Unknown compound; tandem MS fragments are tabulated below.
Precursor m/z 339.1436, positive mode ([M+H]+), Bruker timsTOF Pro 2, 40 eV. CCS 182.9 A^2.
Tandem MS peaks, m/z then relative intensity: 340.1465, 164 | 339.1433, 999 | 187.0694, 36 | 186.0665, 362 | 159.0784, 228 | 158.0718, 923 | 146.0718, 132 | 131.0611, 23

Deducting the [M+H]+ adduct from the precursor gives 339.1436 - 1.0073 = 338.1363 Da.
Mass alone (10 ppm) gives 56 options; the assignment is C16H17F3N4O, error +2.6 ppm, RDBE 9.
Proposed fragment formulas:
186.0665 C10H8N3O+, loss of C6H10F3N
158.0718 C9H8N3+, loss of C7H10F3NO
146.0718 C8H8N3+, loss of C8H10F3NO
Fragment-to-structure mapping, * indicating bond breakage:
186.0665 *C(=O)Cn1nccc1-c1ccncc1
158.0718 *Cn1nccc1-c1ccncc1
146.0718 *n1nccc1-c1ccncc1
We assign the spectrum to 2-[5-(pyridin-4-yl)-1H-pyrazol-1-yl]-1-[3-(trifluoromethyl)piperidin-1-yl]ethan-1-one, formula C16H17F3N4O, SMILES C(F)(F)(F)C1CCCN(C(=O)Cn2nccc2-c2ccncc2)C1.
